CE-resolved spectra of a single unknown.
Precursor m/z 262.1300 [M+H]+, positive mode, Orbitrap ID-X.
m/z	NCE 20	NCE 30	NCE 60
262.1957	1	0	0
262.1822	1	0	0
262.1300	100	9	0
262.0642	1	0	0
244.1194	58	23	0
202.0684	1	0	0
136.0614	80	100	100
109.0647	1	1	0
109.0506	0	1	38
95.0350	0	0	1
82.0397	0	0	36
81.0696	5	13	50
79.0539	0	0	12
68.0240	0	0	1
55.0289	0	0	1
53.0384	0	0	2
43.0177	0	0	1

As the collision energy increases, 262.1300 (C12H16N5O2+) gives way to 136.0614 (C5H6N5+) as the dominant ion.
{"fragments": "244.1194 C12H14N5O+; 136.0614 C5H6N5+; 81.0696 C6H9+; 79.0539 C6H7+", "formula": "C12H15N5O2", "smiles": "O=C(O)C1CCC(Nc2nccn3cnnc23)CC1"}
